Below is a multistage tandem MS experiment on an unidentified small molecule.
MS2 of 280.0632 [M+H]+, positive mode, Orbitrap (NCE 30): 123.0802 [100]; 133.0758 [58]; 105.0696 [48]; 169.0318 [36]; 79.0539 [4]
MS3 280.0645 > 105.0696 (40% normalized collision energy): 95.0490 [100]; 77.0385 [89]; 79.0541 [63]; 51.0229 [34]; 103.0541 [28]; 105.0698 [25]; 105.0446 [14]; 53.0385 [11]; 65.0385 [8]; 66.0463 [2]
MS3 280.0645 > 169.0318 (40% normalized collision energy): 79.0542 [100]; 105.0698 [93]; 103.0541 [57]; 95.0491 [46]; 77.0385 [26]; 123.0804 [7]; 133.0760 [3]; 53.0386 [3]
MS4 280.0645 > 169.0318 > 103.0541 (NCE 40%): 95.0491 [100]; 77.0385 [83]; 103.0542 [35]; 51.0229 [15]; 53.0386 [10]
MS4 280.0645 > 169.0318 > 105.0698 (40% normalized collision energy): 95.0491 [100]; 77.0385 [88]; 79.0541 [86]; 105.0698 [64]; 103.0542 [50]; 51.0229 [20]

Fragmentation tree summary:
C13H14NO4S+ -(C5H5NO4S)-> C8H9+
C13H14NO4S+ -(C5H5NO2)-> C8H9O2S+ -(H2O2S)-> C8H7+
C13H14NO4S+ -(C5H5NO2)-> C8H9O2S+ -(O2S)-> C8H9+
Give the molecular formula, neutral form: C13H13NO4S
Compound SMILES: O=S(=O)(NC(=O)c1ccco1)c1ccc(C)c(C)c1
